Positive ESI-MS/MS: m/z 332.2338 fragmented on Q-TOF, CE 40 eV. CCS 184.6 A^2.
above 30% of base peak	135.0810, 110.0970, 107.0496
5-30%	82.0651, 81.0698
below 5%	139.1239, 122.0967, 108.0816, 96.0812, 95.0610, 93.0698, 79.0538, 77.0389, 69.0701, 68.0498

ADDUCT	[M+H]+
FORMULA	C19H29N3O2
PRECURSOR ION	C19H30N3O2+
FRAGMENTS	135.0810 C9H11O+, 110.0970 C7H12N+, 107.0496 C7H7O+
SMILES	CCOc1ccc(CN(C)C(=O)CNC2CCNC23CCC3)cc1
